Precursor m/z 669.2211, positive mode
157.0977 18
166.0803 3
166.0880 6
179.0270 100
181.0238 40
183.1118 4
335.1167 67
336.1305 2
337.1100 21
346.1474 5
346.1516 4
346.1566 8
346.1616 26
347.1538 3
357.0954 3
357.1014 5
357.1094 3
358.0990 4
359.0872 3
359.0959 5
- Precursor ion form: [2M+H]+
- Write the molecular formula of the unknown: C17H19ClN2O3
- Product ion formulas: 183.1118 C9H15N2O2+; 179.0270 C10H8ClO+; 166.0880 C9H12NO2+; 157.0977 C7H13N2O2+
- Double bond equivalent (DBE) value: 9
- Annotation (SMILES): CCN1CC(C(=O)NC(C)c2cc3cc(Cl)ccc3o2)CC1=O
- Instrument: Bruker timsTOF Pro 2
- CE: stepped 20/40/60 eV
- Collision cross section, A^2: 244.9
